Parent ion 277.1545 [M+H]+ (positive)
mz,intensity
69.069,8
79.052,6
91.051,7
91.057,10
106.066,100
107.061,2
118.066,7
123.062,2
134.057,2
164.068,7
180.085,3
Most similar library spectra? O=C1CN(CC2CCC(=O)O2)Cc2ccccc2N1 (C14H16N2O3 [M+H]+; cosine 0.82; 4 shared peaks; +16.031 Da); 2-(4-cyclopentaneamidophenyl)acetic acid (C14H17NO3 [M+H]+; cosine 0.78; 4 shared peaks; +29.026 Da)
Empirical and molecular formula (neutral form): C15H20N2O3
Any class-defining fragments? 91.057 = benzyl/tropylium
Structure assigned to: 2-[2-(cyclopentyloxy)acetamido]-2-phenylacetamide
Annotated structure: NC(=O)C(NC(=O)COC1CCCC1)c1ccccc1
MS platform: Bruker timsTOF Pro 2
Which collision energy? 40 eV
Collision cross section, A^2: 164.6
